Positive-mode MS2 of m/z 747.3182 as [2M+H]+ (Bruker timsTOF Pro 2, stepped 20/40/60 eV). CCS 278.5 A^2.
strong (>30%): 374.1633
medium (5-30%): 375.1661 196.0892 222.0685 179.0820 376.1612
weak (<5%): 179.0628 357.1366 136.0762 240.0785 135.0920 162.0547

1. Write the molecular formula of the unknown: C20H24ClN3O2
2. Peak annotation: 374.1633 C20H25ClN3O2+; 357.1366 C20H22ClN2O2+; 222.0685 C12H13ClNO+; 196.0892 C11H15ClN+; 179.0820 C9H11N2O2+; 179.0628 C11H12Cl+
3. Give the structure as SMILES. CCc1c(C(=O)N2CCC(c3ccc(Cl)cc3)CC2)[nH]c(C)c1C(N)=O
